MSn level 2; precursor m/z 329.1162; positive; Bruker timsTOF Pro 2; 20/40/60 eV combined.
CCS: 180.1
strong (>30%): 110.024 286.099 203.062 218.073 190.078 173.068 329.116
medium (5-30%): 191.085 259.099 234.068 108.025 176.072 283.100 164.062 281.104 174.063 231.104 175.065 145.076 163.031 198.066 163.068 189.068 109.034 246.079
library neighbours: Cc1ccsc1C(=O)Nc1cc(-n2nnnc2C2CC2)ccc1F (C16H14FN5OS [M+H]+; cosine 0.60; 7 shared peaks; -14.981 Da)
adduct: [M+H]+
candidate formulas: C9H18ClF5N4O (0.0 ppm), C15H13FN6O2 (+1.6 ppm), C10H22ClN4O4P (+6.7 ppm); 67 CHNOPSFCl formulas within 10 ppm
formula: C15H13FN6O2
rdbe: 12
groups: amide, benzene ring, aryl fluoride
smiles: Cc1cc(C(=O)Nc2ccc(F)c(-n3nnnc3C3CC3)c2)no1
